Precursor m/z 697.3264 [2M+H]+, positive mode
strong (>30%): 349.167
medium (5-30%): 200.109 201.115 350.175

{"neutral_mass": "348.1586", "formula": "C20H20N4O2", "fragments": "349.167 C20H21N4O2+; 201.115 C11H13N4+", "smiles": "Cc1ccccc1C(C(=O)O)N1CCn2c(nnc2-c2ccccc2)C1", "name": "2-(2-methylphenyl)-2-{3-phenyl-5H,6H,7H,8H-[1,2,4]triazolo[4,3-a]pyrazin-7-yl}acetic acid", "instrument": "Bruker timsTOF Pro 2", "collision_energy": "60 eV", "ccs": "273.1"}
